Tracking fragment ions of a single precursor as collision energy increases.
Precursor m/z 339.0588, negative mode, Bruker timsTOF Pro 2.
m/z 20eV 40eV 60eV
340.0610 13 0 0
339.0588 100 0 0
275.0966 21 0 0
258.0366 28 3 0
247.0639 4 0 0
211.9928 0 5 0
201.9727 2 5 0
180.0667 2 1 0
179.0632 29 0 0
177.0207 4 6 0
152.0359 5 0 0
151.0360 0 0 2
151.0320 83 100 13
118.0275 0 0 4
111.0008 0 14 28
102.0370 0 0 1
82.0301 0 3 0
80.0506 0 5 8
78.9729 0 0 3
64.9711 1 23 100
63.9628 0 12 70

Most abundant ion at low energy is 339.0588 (C15H16ClN2O3S-); at high energy it is 64.9711 (HO2S-).
1. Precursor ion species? [M-H]-
2. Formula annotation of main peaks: 258.0366 C11H13ClNO2S-; 179.0632 C11H12Cl-; 151.0320 C9H8Cl-; 111.0008 C6H4Cl-; 64.9711 HO2S-; 63.9628 O2S-
3. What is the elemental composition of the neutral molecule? C15H17ClN2O3S
4. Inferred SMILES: O=S(=O)(Cc1ccon1)NC(c1ccc(Cl)cc1)C1CCC1
